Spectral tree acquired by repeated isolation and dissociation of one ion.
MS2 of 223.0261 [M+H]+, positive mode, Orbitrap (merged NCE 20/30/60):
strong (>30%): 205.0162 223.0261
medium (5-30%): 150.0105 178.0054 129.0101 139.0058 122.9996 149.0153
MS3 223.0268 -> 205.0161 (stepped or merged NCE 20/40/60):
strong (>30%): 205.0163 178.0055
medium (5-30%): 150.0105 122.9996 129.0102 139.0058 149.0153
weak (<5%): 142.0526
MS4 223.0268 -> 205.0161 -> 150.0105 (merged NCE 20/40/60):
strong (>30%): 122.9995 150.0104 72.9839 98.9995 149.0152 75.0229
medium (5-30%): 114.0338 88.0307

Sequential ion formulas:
C10H8ClN2O2+ -(H2O)-> C10H6ClN2O+ -(C2HNO)-> C8H5ClN+
Question: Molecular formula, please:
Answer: C10H7ClN2O2
Question: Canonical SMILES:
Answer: O=C(O)c1cn[nH]c1-c1ccc(Cl)cc1
